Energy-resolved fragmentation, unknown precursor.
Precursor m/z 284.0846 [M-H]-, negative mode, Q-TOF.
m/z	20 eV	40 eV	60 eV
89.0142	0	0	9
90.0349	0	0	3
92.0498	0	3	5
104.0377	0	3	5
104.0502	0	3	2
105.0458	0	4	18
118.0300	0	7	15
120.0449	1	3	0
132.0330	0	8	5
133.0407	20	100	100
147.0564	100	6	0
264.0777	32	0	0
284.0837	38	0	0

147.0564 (C8H7N2O-) dominates at low energy and 133.0407 (C7H5N2O-) at high energy.
Write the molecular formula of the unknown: C15H12FN3O2
What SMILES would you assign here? Cc1ccn(CC(=O)Nc2ccccc2F)c(=O)c1C#N
